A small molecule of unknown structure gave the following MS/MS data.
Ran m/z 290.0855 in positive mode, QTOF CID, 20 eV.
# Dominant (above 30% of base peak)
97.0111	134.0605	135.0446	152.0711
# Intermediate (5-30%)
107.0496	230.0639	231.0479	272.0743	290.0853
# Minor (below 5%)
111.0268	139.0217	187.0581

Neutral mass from [M+H]+: 290.0855 - 1.0073 = 289.0782 Da.
There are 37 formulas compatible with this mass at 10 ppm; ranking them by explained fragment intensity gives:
C15H15NO3S +3.3 ppm, 100%
C9H16N5O2PS +6.9 ppm, 96%
C8H12FN7O2S +8.7 ppm, 96%
C12H19NO3S2 -8.3 ppm, 88%
On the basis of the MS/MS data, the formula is C15H15NO3S (+3.3 ppm; 9 rings and double bonds).
Peak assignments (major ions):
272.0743 C15H14NO2S+, loss of water (H2O)
152.0711 C8H10NO2+, loss of C7H6OS
135.0446 C8H7O2+, loss of C7H9NOS
134.0605 C8H8NO+, loss of C7H8O2S
111.0268 C6H7S+, loss of C9H9NO3
107.0496 C7H7O+, loss of C8H9NO2S
97.0111 C5H5S+, loss of C10H11NO3
Verdict: O=C(CCc1cccs1)NCc1ccc(C(=O)O)cc1 (formula C15H15NO3S).
